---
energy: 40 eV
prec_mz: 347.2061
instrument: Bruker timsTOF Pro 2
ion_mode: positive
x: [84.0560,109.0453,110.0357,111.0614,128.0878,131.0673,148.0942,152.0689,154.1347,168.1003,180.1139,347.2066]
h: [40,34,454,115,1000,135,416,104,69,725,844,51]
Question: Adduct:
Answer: [M+H]+
Question: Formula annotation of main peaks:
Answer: 180.1139 C9H14N3O+, 168.1003 C7H13F3N+, 148.0942 C7H12F2N+, 128.0878 C7H11FN+, 110.0357 C4H4N3O+
Question: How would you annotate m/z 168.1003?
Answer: C7H13F3N+
Question: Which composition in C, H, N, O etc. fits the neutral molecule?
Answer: C16H25F3N4O
Question: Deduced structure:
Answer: CC(C)CCn1ccc(NC(=O)N2CCC(C(F)(F)F)C2(C)C)n1
Question: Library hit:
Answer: 2,2-dimethyl-N-[1-(3-methylbutyl)-1H-pyrazol-3-yl]-3-(trifluoromethyl)pyrrolidine-1-carboxamide
